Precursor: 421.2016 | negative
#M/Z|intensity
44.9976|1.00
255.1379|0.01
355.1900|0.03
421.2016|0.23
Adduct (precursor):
[M+HCOO]-
Which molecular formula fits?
C22H29FO4
State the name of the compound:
fluorometholone
Structure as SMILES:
CC(=O)C1(O)CCC2C3CC(C)C4=CC(=O)C=CC4(C)C3(F)C(O)CC21C
Which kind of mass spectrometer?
Orbitrap ID-X
Collision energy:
NCE 15%
